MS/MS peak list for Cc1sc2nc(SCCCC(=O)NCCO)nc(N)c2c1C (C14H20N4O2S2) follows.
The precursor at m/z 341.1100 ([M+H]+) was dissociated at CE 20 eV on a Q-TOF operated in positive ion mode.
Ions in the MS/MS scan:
130.087 999 C6H12NO2+
212.032 148 C8H10N3S2+
280.058 147 C12H14N3OS2+
341.111 478 C14H21N4O2S2+
CCS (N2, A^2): 180.1
